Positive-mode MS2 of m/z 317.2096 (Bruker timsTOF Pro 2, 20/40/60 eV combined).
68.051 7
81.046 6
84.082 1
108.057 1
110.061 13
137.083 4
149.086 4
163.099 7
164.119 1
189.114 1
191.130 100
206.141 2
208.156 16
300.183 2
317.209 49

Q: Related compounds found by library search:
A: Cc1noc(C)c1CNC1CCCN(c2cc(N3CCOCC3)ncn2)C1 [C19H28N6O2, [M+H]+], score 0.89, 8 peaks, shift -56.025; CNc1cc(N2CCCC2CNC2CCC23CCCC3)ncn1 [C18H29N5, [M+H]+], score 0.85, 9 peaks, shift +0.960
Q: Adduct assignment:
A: [M+H]+
Q: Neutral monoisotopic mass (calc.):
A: 316.2012
Q: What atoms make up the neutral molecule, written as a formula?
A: C16H24N6O
Q: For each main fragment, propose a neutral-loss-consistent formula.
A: 208.156 C10H18N5+; 191.130 C10H15N4+; 163.099 C8H11N4+; 110.061 C6H8NO+; 68.051 C4H6N+
Q: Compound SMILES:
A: CNc1cc(N2CCCC2CNCc2c(C)noc2C)ncn1
